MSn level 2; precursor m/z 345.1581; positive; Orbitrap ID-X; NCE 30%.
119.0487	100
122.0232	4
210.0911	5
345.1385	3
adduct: [M+H]+
formula: C22H20N2O2
fragments: 210.0911 C14H12NO+; 122.0232 C6H4NO2+; 119.0487 C8H7O+
smiles: Cc1ccc(C2=NN(C(=O)c3ccccc3C)C(c3ccco3)C2)cc1
